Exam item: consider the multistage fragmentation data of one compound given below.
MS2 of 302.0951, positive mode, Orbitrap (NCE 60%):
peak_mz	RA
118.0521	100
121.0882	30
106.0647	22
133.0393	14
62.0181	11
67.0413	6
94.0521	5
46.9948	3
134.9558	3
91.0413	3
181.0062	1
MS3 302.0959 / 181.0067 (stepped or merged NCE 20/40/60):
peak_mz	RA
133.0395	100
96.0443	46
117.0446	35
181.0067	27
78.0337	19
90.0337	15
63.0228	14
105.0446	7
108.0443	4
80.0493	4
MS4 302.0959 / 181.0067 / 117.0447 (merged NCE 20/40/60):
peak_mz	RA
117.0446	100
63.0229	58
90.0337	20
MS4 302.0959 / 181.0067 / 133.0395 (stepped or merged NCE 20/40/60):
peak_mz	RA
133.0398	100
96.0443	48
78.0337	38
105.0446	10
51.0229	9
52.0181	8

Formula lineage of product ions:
C15H16N3O2S+, minus C8H11N gives C7H5N2O2S+, minus O2S gives C7H5N2+
C15H16N3O2S+, minus C8H11N gives C7H5N2O2S+, minus OS gives C7H5N2O+
Adduct: [M+H]+
Formula: C15H15N3O2S
Smiles: c1(S(=O)(=O)Nc2cccc(CC)c2)c[nH]c2ncccc12
